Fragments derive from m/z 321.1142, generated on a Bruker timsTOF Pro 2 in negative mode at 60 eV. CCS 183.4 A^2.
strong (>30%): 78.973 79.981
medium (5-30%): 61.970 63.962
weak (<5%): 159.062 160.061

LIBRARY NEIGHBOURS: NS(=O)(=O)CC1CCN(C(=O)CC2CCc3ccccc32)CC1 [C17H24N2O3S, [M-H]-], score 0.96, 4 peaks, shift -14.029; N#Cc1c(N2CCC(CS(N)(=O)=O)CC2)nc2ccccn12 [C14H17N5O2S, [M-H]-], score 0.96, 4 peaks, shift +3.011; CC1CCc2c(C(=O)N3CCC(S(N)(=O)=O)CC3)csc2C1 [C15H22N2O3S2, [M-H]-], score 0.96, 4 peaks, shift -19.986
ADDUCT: [M-H]-
NEUTRAL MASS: 322.1212
FORMULA: C13H18N6O2S
FRAGMENTS: 160.061 C7H6N5-, 79.981 H2NO2S-, 78.973 HNO2S-, 63.962 O2S-, 61.970 NOS-
GROUPS: sulfonamide; piperidine; pyrazole
SMILES: c1ncc(-n2cccn2)nc1N1CCC(CS(N)(=O)=O)CC1
